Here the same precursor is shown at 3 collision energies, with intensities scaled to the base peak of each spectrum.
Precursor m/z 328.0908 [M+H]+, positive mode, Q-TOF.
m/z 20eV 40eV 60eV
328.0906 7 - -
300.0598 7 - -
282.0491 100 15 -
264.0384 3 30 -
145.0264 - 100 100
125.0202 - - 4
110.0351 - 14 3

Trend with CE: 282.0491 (C12H7F3N3O2+) dominant early, 145.0264 (C7H4F3+) dominant late.
{"fragments": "282.0491 C12H7F3N3O2+; 264.0384 C12H5F3N3O+; 145.0264 C7H4F3+; 110.0351 C4H4N3O+", "formula": "C14H12F3N3O3", "smiles": "Fc1cc(CC(=O)Nc2cc(C(=O)OCC)n[nH]2)c(F)cc1F"}
